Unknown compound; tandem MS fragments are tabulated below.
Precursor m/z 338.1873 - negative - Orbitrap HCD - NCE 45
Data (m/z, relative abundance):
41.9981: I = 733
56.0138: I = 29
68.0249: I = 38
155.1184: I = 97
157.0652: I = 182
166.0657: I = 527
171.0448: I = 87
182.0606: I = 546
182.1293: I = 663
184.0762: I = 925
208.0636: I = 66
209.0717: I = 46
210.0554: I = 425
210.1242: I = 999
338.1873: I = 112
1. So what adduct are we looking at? [M-H]-
2. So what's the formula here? C20H25N3O2
3. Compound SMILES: CN1CCC(CNC(=O)CNC(=O)c2ccc3ccccc3c2)CC1
